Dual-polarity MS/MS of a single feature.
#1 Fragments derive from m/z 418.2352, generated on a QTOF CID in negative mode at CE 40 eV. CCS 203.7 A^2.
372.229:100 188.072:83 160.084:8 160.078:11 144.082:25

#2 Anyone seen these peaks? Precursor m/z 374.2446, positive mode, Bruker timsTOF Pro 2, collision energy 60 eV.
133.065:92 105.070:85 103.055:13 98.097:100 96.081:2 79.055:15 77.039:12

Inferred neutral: 373.2370 from 418.2352 as [M+HCOO]-, 373.2373 from 374.2446 as [M+H]+
Proposed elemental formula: C21H31N3O3. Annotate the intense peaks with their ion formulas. from the [M+H]+ precursor, 133.065 C9H9O+; 105.070 C8H9+; 103.055 C8H7+; 98.097 C6H12N+; 79.055 C6H7+. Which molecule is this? 3,5-dimethyl-N-(2-{4-[(morpholin-4-yl)methyl]piperidin-1-yl}-2-oxoethyl)benzamide. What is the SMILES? C1CN(CC2CCN(C(=O)CNC(=O)c3cc(C)cc(C)c3)CC2)CCO1.
